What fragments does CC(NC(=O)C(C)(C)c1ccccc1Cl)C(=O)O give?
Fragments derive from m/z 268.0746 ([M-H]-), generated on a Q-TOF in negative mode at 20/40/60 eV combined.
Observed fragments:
114.020 (14) [C4H4NO3-] 145.053 (3) [C9H7NO-] 158.060 (4) [C10H8NO-] 160.077 (71) [C10H10NO-] 188.106 (2) [C12H14NO-] 232.097 (11) [C13H14NO3-] 268.076 (100) [C13H15ClNO3-]
CCS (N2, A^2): 164.7
